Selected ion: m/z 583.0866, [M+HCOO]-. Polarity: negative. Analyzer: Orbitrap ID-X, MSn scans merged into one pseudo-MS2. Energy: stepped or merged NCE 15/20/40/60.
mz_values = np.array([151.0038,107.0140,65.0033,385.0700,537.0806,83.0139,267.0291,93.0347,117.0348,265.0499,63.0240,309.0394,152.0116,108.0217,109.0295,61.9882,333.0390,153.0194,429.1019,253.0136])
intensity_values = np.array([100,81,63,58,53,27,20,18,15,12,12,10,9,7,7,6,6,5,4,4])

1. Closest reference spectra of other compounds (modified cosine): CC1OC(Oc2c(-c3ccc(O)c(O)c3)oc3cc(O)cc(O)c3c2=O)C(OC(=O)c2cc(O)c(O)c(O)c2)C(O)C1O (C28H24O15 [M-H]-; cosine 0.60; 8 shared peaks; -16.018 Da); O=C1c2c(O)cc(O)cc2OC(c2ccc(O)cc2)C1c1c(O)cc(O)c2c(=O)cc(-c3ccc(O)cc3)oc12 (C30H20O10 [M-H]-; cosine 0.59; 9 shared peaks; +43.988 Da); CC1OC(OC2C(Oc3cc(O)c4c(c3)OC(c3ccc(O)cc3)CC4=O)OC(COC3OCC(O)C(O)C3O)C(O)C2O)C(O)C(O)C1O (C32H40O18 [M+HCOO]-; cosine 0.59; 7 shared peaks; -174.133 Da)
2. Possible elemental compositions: C16H25Cl2FN4O11 (+0.6 ppm), C23H21ClF2N4O5S (-1.0 ppm), C20H24ClN8O2PS2 (-1.1 ppm), C20H16F2N6O10 (-2.2 ppm), C30H18O10 (-3.0 ppm); 378 CHNOPSFCl formulas within 5 ppm
3. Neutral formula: C30H18O10
4. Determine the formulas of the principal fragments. 537.0806 C30H17O10-; 385.0700 C23H13O6-; 151.0038 C7H3O4-
5. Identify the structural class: Flavonoids / Biflavonoids and polyflavonoids
6. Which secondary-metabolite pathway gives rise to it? Shikimates and Phenylpropanoids / Flavonoids / Flavones
7. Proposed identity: 3,8'-Biapigenin
8. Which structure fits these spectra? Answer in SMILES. O=c1c(-c2c(O)cc(O)c3c(=O)cc(-c4ccc(O)cc4)oc23)c(-c2ccc(O)cc2)oc2cc(O)cc(O)c12
9. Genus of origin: Hypericum
